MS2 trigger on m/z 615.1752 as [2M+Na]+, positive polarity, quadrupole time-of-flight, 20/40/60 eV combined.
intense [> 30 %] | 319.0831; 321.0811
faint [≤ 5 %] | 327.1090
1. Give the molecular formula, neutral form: C14H17ClN2O3
2. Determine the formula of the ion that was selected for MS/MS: C28H34Cl2N4NaO6+
